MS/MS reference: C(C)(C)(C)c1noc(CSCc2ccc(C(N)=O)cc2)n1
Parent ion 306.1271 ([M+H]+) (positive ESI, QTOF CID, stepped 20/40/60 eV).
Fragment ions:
ProductMz	RA	label
77.0389	21	C6H5+
79.0545	6	C6H7+
105.0336	7	C7H5O+
106.0654	51	C7H8N+
107.0495	60	C7H7O+
121.0109	30	C7H5S+
134.0605	21	C8H8NO+
135.0444	88
149.0060	64	C8H5OS+
289.1009	100	C15H17N2O2S+
291.0986	7
